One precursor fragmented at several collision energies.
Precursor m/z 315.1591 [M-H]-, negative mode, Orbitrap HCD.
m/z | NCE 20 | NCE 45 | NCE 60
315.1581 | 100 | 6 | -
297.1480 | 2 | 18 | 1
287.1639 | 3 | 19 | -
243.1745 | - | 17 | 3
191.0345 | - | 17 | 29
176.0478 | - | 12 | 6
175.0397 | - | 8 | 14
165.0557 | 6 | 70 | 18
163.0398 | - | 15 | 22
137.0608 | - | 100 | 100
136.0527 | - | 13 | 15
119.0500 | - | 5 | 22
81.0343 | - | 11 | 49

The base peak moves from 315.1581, C19H23O4-, at the lowest energy to 137.0608, C8H9O2-, at the highest.
{"fragments": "297.1480 C19H21O3-, 287.1639 C18H23O3-, 243.1745 C17H23O-, 191.0345 C10H7O4-, 176.0478 C10H8O3-, 175.0397 C10H7O3-, 165.0557 C9H9O3-, 163.0398 C9H7O3-", "formula": "C19H24O4", "class": "Organooxygen compounds / Carbonyl compounds", "np_class": "Polyketides > Aromatic polyketides", "smiles": "CCC(C)C=C(C)C=CC(=O)Cc1cc(O)c(C)c(O)c1C=O", "name": "6-[(3E,5E,7S)-5,7-dimethyl-2-oxonona-3,5-dienyl]-2,4-dihydroxy-3-methylbenzaldehyde"}
